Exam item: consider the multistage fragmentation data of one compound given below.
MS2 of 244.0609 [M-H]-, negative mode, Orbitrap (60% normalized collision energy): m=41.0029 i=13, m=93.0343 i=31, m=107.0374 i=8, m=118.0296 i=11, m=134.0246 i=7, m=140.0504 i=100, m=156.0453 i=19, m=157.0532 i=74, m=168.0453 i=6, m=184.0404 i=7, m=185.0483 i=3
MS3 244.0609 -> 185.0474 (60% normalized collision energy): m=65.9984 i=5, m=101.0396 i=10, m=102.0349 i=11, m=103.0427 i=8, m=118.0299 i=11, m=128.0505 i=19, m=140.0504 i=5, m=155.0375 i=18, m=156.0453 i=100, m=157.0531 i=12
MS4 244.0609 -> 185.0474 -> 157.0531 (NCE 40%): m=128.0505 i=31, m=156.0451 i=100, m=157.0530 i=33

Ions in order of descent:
C13H10NO4- -(C2H3O2)-> C11H7NO2- -(CO)-> C10H7NO-
{"formula": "C13H11NO4", "smiles": "O(C)c1ccccc1-n1cc(C(=O)O)ccc1=O"}
